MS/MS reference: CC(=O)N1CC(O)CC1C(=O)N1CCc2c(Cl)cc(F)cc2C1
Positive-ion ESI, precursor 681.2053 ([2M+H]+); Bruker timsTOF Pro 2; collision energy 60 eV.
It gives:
[86.060, 50],[128.070, 100],[156.064, 11],[299.095, 6]
CCS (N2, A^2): 229.1
